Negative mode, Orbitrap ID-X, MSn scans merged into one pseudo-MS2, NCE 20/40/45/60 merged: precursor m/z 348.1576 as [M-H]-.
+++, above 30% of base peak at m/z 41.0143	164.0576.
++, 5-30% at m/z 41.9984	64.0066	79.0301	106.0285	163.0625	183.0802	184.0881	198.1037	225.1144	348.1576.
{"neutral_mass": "349.1651", "formula": "C18H19N7O", "smiles": "Cn1ncc2c(=O)[nH]c(Nc3cnn(-c4cc(C)ccc4C)c3C)nc21"}
